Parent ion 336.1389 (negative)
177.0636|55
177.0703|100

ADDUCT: [M-H]-
CANDIDATE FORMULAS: C16H23N3O3S (+0.5 ppm), C13H24FN3O4S (-2.9 ppm), C8H22ClF2N7O3 (+6.2 ppm), C12H23N3O8 (-6.9 ppm); 47 CHNOPSFCl formulas within 10 ppm
FORMULA: C16H23N3O3S
FRAGMENTS: 177.0703 C6H13N2O2S-
SMILES: NS(=O)(=O)CC1CCN(C(=O)NC2Cc3ccccc3C2)CC1
INSTRUMENT: Bruker timsTOF Pro 2
COLLISION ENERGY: 20 eV
CCS: 202.7
